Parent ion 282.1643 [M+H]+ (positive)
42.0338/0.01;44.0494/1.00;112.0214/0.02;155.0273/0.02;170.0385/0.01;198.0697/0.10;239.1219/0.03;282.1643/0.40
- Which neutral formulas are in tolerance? C12H28NO2PS (-2.9 ppm), C14H23N3OS (+3.0 ppm), C13H28ClNOS (-3.5 ppm), C13H25ClFNO2 (+4.4 ppm); 7 CHNOPSFCl formulas within 5 ppm
- Which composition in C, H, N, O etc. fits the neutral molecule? C14H23N3OS
- Fragment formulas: 239.1219 C12H19N2OS+, 198.0697 C8H12N3OS+, 44.0494 C2H6N+
- Structural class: Ethers
- List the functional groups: tertiary amine
- Any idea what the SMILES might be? CCCCCCOc1nsnc1C1=CCCN(C)C1
- Identified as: Xanomeline
- Instrument: Orbitrap ID-X
- Which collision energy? 30% (normalized)
